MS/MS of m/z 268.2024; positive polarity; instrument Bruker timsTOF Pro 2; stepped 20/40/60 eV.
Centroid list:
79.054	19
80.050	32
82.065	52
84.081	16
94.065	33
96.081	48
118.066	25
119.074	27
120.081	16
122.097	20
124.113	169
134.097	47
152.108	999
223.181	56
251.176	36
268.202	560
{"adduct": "[M+H]+", "formula": "C14H25N3O2", "smiles": "C(C)(C)C(NC(=O)C1CCN(C2CC2)CC1)C(N)=O"}
